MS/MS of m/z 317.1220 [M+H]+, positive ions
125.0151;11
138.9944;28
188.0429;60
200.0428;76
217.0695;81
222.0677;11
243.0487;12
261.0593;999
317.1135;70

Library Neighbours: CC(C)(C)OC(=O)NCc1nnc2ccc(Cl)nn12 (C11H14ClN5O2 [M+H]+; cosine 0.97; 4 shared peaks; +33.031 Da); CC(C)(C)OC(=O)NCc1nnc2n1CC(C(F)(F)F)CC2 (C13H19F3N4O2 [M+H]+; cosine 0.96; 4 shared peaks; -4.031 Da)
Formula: C13H15F3N4O2
Fragments: 261.0593 C9H8F3N4O2+; 217.0695 C8H8F3N4+; 200.0428 C8H5F3N3+; 188.0429 C7H5F3N3+
Groups: carbamate, pyridine, trifluoromethyl
Name: tert-butyl n-{[7-(trifluoromethyl)-[1,2,4]triazolo[4,3-a]pyridin-3-yl]methyl}carbamate
Smiles: c12cc(C(F)(F)F)ccn1c(CNC(=O)OC(C)(C)C)nn2
Instrument: Orbitrap ID-X
Collision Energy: NCE 30%
